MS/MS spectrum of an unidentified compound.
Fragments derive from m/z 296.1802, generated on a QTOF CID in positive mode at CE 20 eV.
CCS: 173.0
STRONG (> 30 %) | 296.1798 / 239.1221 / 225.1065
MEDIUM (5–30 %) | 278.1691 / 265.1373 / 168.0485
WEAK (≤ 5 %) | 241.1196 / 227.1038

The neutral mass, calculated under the [M+H]+ assumption, is 296.1802 - 1.0073 = 295.1729 Da.
Within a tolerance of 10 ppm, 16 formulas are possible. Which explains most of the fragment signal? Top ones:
C15H25N3OS +3.7 ppm, 91%
C14H27ClFNO2 +5.0 ppm, 12%
C13H27FNO3P +5.6 ppm, 12%
Chosen: C15H25N3OS. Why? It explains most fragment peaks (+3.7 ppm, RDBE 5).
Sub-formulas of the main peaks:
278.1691 C15H24N3S+, loss of water (H2O)
265.1373 C14H21N2OS+, loss of methylamine (CH5N)
239.1221 C12H19N2OS+, loss of C3H7N
225.1065 C11H17N2OS+, loss of C4H9N
168.0485 C8H10NOS+, loss of C7H16N2
Candidate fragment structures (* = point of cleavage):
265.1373 *C(C)CN(CC(*)C)C(=O)c1csc(CC(C)C)n1
168.0485 *C(=O)c1csc(CC(C)C)n1
Spectrum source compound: C1C(C)N(C)C(C)CN1C(=O)c1csc(CC(C)C)n1, C15H25N3OS.
